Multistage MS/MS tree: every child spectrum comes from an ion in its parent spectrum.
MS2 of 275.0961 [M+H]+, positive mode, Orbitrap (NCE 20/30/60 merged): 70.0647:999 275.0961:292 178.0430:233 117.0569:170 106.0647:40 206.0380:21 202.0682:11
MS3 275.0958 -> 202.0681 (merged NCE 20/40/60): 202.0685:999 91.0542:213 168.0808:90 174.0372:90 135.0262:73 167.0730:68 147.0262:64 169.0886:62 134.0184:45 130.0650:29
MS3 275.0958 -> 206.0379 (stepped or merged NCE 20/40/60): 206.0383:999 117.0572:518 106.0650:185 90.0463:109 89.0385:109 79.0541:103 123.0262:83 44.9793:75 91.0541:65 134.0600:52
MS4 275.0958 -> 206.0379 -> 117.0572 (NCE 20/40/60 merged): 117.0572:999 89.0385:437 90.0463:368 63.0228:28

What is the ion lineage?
C13H15N4OS+ -(C4H7N)-> C9H8N3OS+
Formula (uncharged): C13H14N4OS. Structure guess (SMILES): c1ccc(-c2nnsc2NC(=O)C2CCCN2)cc1.
